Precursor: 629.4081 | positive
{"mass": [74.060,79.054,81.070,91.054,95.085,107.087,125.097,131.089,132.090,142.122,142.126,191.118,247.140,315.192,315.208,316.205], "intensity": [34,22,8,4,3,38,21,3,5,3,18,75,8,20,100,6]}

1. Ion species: [2M+H]+
2. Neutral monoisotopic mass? 314.1994
3. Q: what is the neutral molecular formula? C19H26N2O2
4. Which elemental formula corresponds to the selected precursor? C38H53N4O4+
5. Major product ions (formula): 315.208 C19H27N2O2+; 191.118 C11H15N2O+; 107.087 C8H11+
6. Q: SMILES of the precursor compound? O=C(NCc1ccc2c(c1)CCC2)NC1CCOC(C2CC2)C1
7. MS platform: Bruker timsTOF Pro 2
8. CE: 40 eV
9. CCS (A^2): 262.5
